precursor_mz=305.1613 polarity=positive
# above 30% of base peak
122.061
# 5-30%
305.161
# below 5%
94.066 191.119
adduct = [M+H]+
neutral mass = 304.1535
candidate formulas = C15H20N4O3 (+1.6 ppm), C12H24ClF3N2O (+3.6 ppm), C14H25ClN2O3 (-4.4 ppm), C14H24O7 (+6.0 ppm), C12H24N4O3S (-9.5 ppm); 20 CHNOPSFCl formulas within 10 ppm
formula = C15H20N4O3
name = 2-ethyl-N-[(3S,4S)-4-[(1-methyl-1H-pyrazol-4-yl)oxy]oxolan-3-yl]-1H-pyrrole-3-carboxamide
smiles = C(C)c1[nH]ccc1C(=O)NC1COCC1Oc1cnn(C)c1
instrument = Bruker timsTOF Pro 2
collision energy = 20 eV
ccs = 168.4
